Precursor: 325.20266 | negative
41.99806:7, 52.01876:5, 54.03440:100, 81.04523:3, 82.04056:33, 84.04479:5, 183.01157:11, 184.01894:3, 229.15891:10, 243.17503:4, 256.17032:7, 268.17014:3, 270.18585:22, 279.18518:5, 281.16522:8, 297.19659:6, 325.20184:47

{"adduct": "[M-H]-", "neutral_mass": "326.2107", "formula": "C19H26N4O", "smiles": "Cn1nncc1CNC(=O)c1ccc2c(c1)C(C)(C)CCC2(C)C", "instrument": "Orbitrap ID-X", "collision_energy": "NCE 45"}
